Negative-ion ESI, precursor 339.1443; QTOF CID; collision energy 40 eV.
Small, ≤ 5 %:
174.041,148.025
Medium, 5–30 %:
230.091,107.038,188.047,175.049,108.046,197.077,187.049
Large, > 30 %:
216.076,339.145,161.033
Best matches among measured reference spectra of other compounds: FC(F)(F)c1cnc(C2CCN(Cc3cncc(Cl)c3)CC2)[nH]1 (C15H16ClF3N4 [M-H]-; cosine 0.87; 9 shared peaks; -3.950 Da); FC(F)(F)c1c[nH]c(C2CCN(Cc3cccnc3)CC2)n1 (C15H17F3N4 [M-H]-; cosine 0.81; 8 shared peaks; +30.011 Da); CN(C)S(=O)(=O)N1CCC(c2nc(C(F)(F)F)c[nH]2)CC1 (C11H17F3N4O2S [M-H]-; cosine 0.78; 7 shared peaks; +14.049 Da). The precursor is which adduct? [M-H]-. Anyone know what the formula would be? C16H19F3N4O. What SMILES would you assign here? COc1ncccc1CN1CCC(c2nc(C(F)(F)F)c[nH]2)CC1.
